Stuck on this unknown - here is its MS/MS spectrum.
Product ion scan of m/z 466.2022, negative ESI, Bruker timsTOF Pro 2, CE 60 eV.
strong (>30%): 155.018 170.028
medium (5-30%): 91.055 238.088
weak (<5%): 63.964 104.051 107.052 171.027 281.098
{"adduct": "[M+HCOO]-", "neutral_mass": "421.2035", "formula": "C21H31N3O4S", "smiles": "C1CN(S(=O)(=O)c2ccc(C)cc2)CCC1C(=O)NCCC(=O)N1CCCCC1"}
